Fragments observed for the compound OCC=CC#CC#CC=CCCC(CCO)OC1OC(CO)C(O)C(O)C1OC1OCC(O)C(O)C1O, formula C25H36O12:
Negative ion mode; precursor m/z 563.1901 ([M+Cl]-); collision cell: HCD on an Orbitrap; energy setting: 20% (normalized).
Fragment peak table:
89.024 [24] C3H5O3-
101.025 [14] C4H5O3-
131.035 [17] C5H7O4-
149.046 [100] C5H9O5-
191.056 [55] C7H11O6-
233.067 [78] C9H13O7-
293.089 [13] C11H17O9-
311.101 [18]
563.193 [48]
